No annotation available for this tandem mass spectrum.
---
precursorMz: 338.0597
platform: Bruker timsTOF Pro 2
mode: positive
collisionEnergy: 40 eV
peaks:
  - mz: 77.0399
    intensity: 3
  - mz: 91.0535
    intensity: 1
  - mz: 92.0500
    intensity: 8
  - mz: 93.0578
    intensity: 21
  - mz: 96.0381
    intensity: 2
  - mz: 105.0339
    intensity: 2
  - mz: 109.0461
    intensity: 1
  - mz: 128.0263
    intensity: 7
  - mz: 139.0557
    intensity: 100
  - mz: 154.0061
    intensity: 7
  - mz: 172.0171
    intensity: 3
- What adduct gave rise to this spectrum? [M+H]+
- Empirical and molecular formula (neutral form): C16H13ClFNO4
- Translate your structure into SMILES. O=C(O)c1ccc(NC(=O)Cc2ccc(OC)c(F)c2)cc1Cl
